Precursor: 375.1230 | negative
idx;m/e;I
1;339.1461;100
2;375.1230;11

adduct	[M+Cl]-
candidate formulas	C18H20N4O3 (+0.2 ppm), C15H24ClF3N2O (+2.0 ppm), C12H26Cl2N6O (-2.7 ppm); 26 CHNOPSFCl formulas within 5 ppm
formula	C18H20N4O3
neutral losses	ClH (hydrogen chloride) to 339.1461
rdbe	11
smiles	COc1ccc(NC(=O)Cn2c(C)cc(-c3nnc(C)o3)c2C)cc1
instrument	Orbitrap ID-X
collision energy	NCE 15
